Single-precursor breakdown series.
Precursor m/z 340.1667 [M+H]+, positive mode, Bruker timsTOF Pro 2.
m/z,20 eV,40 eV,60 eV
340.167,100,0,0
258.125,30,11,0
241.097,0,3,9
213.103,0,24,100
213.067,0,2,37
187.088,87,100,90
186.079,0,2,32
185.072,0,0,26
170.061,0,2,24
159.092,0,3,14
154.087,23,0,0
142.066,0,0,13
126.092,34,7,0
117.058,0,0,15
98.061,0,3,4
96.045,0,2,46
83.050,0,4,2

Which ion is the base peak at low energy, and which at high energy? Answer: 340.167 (C19H22N3O3+) and 213.103 (C13H13N2O+), respectively.
- What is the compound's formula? C19H21N3O3
- Inferred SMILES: CC(NC(=O)C1CCC1)C(=O)Nc1cccc(Oc2ccncc2)c1
